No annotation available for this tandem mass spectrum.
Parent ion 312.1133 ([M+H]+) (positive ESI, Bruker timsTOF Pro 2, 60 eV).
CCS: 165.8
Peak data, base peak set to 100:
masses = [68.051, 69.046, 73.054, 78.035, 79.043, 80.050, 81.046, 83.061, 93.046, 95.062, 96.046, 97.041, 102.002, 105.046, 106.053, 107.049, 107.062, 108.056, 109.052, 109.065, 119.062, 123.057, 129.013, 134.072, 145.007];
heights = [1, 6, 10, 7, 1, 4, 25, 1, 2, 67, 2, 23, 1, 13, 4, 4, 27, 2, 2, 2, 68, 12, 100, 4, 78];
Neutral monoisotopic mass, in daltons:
311.1052
Interpreted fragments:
145.007 C4H5N2O2S+, 129.013 C4H5N2OS+, 119.062 C7H7N2+, 107.062 C6H7N2+, 95.062 C5H7N2+
What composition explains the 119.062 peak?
C7H7N2+
Identify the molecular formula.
C12H17N5O3S
Number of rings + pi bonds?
7
SMILES:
C1C(OC)CN(S(=O)(=O)c2cnn(C)c2)C1c1ncc[nH]1
